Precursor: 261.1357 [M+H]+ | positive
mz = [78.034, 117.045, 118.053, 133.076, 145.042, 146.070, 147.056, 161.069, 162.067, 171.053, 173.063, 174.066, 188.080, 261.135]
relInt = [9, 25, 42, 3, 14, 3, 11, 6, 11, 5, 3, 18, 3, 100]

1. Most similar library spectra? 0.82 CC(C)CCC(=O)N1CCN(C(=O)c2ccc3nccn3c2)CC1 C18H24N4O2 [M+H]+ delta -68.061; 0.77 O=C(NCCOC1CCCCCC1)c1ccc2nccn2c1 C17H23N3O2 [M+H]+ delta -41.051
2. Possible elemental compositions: C11H21N2O3P (-2.1 ppm), C13H16N4O2 (+4.2 ppm), C8H16F4N4O (+9.2 ppm); 13 CHNOPSFCl formulas within 10 ppm
3. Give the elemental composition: C13H16N4O2
4. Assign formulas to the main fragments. 174.066 C9H8N3O+; 162.067 C8H8N3O+; 145.042 C8H5N2O+; 118.053 C7H6N2+; 117.045 C7H5N2+
5. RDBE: 8
6. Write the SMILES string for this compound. O=C(NCC1CNCCO1)c1ccc2nccn2c1
7. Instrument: Bruker timsTOF Pro 2
8. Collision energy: stepped 20/40/60 eV
9. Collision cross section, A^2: 167.0
